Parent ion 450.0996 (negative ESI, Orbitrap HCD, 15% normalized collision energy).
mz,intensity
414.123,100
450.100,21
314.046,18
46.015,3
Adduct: [M+Cl]-
Neutral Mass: 415.1299
Formula: C21H22ClN3O4
Fragments: 414.123 C21H21ClN3O4-
Smiles: CC(Oc1ccccc1Cl)C(=O)Nc1ccc2onc(CN3CCOCC3)c2c1
